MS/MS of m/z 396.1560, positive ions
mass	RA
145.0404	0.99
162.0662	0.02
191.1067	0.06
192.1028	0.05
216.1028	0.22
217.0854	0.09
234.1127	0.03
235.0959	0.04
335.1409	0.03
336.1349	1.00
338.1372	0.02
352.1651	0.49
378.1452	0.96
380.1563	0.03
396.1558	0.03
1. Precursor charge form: [M+H]+
2. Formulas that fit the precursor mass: C21H21N3O5 (+1.5 ppm), C13H25N5O7S (+3.2 ppm), C21H30ClNS2 (-5.3 ppm), C9H27ClFN9OS2 (+8.8 ppm); 128 CHNOPSFCl formulas within 10 ppm
3. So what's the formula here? C21H21N3O5
4. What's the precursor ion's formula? C21H22N3O5+
5. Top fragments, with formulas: 378.1452 C21H20N3O4+, 352.1651 C20H22N3O3+, 336.1349 C19H18N3O3+, 216.1028 C13H14NO2+, 145.0404 C8H5N2O+
6. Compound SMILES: COc1cc2c(cc1OC)C(CC(=O)O)N(C(=O)c1cccc3cn[nH]c13)CC2
7. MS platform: Bruker timsTOF Pro 2
8. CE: 20 eV
9. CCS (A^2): 194.9
